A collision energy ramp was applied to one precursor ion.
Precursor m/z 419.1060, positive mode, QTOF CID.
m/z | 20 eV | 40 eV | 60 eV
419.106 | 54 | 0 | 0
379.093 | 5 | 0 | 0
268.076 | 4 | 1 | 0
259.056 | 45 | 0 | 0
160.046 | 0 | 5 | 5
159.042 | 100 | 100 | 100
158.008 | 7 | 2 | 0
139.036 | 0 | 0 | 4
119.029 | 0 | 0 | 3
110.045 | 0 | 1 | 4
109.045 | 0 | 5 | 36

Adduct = [M+H]+
Fragments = 159.042 C8H6F3+
Formula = C18H18F4N2O3S
Smiles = c1(F)ccc(NCc2ccccc2C(F)(F)F)cc1S(=O)(=O)N1CCOCC1
